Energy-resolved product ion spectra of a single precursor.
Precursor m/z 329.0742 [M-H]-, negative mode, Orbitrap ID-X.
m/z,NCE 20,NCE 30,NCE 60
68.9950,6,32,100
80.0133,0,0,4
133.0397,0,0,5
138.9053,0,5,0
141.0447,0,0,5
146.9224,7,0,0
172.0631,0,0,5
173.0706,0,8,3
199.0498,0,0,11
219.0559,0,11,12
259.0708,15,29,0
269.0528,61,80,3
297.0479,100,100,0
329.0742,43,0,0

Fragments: 297.0479 C13H8F3N2O3-; 259.0708 C11H10F3N2O2-
Formula: C14H13F3N2O4
Class: Azoles / Pyrazoles
Smiles: COC(=O)C(O)(c1c(C)[nH]n(-c2ccccc2)c1=O)C(F)(F)F
